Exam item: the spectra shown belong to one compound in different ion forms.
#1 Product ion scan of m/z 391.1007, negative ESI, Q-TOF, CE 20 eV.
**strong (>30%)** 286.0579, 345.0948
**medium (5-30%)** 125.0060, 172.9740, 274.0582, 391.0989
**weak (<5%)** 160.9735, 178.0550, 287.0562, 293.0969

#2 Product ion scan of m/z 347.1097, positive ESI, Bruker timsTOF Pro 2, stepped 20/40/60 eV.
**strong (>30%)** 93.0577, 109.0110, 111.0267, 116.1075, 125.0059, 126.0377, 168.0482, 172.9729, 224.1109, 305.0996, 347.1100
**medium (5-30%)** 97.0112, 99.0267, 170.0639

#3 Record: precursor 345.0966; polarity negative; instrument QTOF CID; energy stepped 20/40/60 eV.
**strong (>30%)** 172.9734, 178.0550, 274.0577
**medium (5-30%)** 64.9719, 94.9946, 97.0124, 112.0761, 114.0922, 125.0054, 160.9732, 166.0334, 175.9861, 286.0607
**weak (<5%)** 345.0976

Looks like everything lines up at 346.1025 from 391.1007 as [M+HCOO]-; 346.1024 from 347.1097 as [M+H]+; 346.1039 from 345.0966 as [M-H]- neutral.
Empirical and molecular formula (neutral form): C14H22N2O4S2
What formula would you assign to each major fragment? from the [M+H]+ precursor, 305.0996 C12H21N2O3S2+, 168.0482 C8H10NOS+, 126.0377 C6H8NS+, 116.1075 C6H14NO+, 111.0267 C6H7S+
Structure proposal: CC(=O)NCCc1ccc(S(=O)(=O)N2CC(C)C(CO)C2)s1
